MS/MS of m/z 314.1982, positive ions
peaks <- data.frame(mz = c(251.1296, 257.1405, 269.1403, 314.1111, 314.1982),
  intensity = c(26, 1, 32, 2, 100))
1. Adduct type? [M+H]+
2. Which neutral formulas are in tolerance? C9H25ClFN9 (+1.2 ppm), C17H23N5O (+2.1 ppm), C15H28N3O2P (-3.2 ppm), C17H31NS2 (+3.6 ppm), C9H27N7O3S (+4.2 ppm); 8 CHNOPSFCl formulas within 5 ppm
3. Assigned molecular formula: C17H23N5O
4. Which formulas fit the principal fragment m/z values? 269.1403 C15H17N4O+; 251.1296 C15H15N4+
5. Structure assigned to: Gardiquimod
6. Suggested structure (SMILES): CCNCc1nc2c(N)nc3ccccc3c2n1CC(C)(C)O
7. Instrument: Orbitrap ID-X
8. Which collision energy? NCE 20
